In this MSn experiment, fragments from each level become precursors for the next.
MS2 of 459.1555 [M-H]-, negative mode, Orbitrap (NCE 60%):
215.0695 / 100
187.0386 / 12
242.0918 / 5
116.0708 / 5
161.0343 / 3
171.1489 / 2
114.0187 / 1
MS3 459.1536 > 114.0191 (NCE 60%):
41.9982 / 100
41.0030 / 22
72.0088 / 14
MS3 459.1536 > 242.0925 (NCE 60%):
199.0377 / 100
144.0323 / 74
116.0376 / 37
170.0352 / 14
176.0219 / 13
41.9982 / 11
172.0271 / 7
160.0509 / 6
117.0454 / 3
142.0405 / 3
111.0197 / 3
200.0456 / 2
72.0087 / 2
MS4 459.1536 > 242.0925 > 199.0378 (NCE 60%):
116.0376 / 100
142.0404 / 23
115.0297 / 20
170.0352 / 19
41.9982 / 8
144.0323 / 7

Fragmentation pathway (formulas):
C26H23N2O6- -(C22H19NO3)-> C4H4NO3-
- Predicted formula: C26H24N2O6
- What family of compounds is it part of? Organic acids and derivatives / Carboxylic acids and derivatives
- Suggested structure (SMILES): O=C(COc1ccc2c3c(c(=O)oc2c1)CCCC3)NC(Cc1c[nH]c2ccccc12)C(=O)O
